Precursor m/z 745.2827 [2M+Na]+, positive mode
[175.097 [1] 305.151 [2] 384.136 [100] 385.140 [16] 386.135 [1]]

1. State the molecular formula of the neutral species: C18H23N3O3S
2. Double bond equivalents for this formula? 9
3. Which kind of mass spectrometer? Bruker timsTOF Pro 2
4. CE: stepped 20/40/60 eV
5. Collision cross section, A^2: 267.2
